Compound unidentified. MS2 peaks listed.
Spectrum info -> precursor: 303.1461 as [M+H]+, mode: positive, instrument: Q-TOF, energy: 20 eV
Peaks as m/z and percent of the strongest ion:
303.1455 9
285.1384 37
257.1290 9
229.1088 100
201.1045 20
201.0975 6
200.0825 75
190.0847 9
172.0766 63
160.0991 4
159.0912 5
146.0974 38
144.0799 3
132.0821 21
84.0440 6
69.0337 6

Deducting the [M+H]+ adduct from the precursor gives 303.1461 - 1.0073 = 302.1388 Da.
Formula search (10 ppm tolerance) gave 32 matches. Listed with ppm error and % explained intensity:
C7H20ClFN8O2 +2.1 ppm, 92%
C15H18N4O3 +3.1 ppm, 100%
C13H15FN8 -5.1 ppm, 91%
C15H18F4N2 -5.9 ppm, 86%
C9H19N8O2P +6.5 ppm, 97%
Preferred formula C15H18N4O3 -- +3.1 ppm, RDBE 9, strongest fragment support.
Key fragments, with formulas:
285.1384 C15H17N4O2+, loss of water (H2O)
229.1088 C12H13N4O+, loss of C3H6O2
200.0825 C11H10N3O+, loss of C4H9NO2
84.0440 C4H6NO+, loss of C11H13N3O2
69.0337 C4H5O+, loss of C11H14N4O2
Assigned: 2-methyl-3-{[5-methyl-1-(3-methylphenyl)-1H-1,2,3-triazol-4-yl]formamido}propanoic acid / C15H18N4O3 / Cc1cccc(-n2nnc(C(=O)NCC(C)C(=O)O)c2C)c1
